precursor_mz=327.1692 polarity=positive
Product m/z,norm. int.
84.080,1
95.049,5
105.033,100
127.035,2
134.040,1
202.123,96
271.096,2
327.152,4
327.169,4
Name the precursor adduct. [M+H]+. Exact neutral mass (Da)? 326.1630. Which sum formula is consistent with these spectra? C19H22N2O3. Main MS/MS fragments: 202.123 C13H16NO+; 105.033 C7H5O+; 95.049 C6H7O+. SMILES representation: COc1cccc(OCC2CCCN(C(=O)c3ccccc3)C2)n1. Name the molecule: 2-[(1-benzoylpiperidin-3-yl)methoxy]-6-methoxypyridine. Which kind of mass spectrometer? Orbitrap ID-X. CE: NCE 15/20/60 merged.
